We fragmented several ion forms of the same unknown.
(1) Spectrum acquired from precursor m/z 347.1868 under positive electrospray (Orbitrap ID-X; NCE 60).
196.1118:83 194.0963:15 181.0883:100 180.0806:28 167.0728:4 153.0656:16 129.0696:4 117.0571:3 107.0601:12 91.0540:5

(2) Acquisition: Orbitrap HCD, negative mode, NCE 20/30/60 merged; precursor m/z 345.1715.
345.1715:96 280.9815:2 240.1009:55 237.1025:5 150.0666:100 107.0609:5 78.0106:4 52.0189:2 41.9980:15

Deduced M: 346.1795 from 347.1868 as [M+H]+; 346.1788 from 345.1715 as [M-H]-.
formula	C21H22N4O
fragments	from the [M-H]- precursor, 240.1009 C13H12N4O-, 237.1025 C15H13N2O-, 150.0666 C7H8N3O-, 107.0609 C6H7N2-, 41.9980 CNO-
smiles	Cc1ccc(CC(NC(=O)c2n[nH]c3c2CCC3)c2ccccn2)cc1
